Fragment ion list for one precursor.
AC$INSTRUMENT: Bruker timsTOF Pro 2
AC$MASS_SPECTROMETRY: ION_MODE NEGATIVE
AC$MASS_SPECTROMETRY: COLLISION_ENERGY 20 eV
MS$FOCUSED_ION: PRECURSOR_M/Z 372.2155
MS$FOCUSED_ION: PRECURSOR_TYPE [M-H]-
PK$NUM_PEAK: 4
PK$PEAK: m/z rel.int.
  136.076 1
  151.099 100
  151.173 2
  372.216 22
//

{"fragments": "151.099 C7H11N4-", "formula": "C18H27N7O2", "rdbe": "9", "groups": "urea; pyrazole", "smiles": "Cc1cc(NC(=O)NC2CCOC2c2cnn(C(C)C)c2)c(N(C)C)nn1"}
